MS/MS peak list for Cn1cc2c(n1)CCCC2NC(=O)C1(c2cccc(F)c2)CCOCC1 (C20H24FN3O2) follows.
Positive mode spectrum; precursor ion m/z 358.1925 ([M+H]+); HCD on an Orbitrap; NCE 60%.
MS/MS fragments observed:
faint (0-5%)	67.054 [C5H7+] 108.081 [C7H10N+] 109.045 [C7H6F+] 120.068 [C7H8N2+]
moderate (5-30%)	94.065 [C6H8N+] 149.076 [C10H10F+]
intense (30-100%)	135.092 [C8H11N2+]
